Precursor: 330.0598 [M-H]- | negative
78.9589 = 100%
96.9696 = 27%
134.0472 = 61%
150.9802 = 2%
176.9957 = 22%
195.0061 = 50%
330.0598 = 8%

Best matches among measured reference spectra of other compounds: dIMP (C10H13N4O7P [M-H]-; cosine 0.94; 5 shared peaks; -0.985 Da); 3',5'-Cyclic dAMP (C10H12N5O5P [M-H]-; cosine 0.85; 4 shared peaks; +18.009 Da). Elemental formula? C10H14N5O6P. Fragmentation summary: 195.0061 C5H8O6P-; 134.0472 C5H4N5-; 78.9589 O3P-. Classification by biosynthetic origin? Carbohydrates > Nucleosides > Purine nucleos(t)ides. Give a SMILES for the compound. Nc1ncnc2c1ncn2C1CC(O)C(COP(=O)(O)O)O1. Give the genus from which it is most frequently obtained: Homo. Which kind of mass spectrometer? Orbitrap ID-X. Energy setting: NCE 30.
